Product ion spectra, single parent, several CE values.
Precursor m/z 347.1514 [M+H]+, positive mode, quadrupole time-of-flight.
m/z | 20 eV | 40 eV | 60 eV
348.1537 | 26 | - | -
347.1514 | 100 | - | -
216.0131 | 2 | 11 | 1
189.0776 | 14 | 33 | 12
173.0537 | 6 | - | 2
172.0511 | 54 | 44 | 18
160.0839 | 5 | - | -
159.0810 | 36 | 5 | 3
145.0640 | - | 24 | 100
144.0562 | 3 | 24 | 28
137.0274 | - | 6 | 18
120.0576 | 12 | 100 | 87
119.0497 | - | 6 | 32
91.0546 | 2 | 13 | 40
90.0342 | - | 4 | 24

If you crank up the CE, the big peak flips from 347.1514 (C20H19N4O2+) to 145.0640 (C10H9O+).
1. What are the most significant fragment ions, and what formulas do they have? 189.0776 C9H9N4O+; 172.0511 C9H6N3O+; 159.0810 C11H11O+; 145.0640 C10H9O+; 144.0562 C8H6N3+; 119.0497 C8H7O+; 91.0546 C7H7+; 90.0342 C6H4N+
2. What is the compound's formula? C20H18N4O2
3. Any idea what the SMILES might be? C#CCOc1ccc(CCNC(=O)c2cccc(-n3cncn3)c2)cc1
